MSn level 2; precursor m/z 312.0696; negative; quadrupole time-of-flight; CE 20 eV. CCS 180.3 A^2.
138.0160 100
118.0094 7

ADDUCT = [M-H]-
FORMULA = C15H9F2N5O
RDBE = 13
GROUPS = nitrile; benzene ring; pyridine; pyrazole; aryl fluoride
SMILES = Cn1[nH]cc2c(=NC(=O)c3c(F)cc(C#N)cc3F)ccnc1-2
